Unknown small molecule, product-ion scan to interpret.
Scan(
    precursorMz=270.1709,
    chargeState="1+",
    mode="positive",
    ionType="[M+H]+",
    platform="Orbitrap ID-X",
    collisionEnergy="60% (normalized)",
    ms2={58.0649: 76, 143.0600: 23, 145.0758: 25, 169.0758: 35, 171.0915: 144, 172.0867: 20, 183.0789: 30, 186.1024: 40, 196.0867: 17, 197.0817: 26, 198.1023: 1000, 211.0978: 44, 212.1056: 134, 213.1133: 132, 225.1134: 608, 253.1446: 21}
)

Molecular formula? C15H19N5. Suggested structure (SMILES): c1cc2nc(NCCCN)c3ncc(C)n3c2cc1C.
